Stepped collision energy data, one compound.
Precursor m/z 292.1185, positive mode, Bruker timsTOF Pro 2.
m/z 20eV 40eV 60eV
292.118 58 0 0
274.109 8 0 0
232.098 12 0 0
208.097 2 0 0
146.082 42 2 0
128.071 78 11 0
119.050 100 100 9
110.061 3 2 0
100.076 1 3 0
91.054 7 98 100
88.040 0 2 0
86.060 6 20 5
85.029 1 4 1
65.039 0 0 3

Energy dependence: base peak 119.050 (C8H7O+) at low CE -> 91.054 (C7H7+) at high CE.
Adduct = [M+H]+
Fragments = 232.098 C13H14NO3+, 146.082 C6H12NO3+, 128.071 C6H10NO2+, 119.050 C8H7O+, 91.054 C7H7+, 86.060 C4H8NO+
Formula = C15H17NO5
Name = 2-[4-(2,3-dihydro-1-benzofuran-3-carbonyl)morpholin-2-yl]acetic acid
Smiles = O=C(O)CC1CN(C(=O)C2COc3ccccc32)CCO1
